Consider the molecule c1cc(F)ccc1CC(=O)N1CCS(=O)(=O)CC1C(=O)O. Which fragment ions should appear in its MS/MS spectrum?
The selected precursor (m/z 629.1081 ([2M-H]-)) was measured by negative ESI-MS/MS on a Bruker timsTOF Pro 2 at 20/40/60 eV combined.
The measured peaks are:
mz, intensity
109.045, 24
134.028, 34
178.018, 9
178.067, 96
314.050, 100
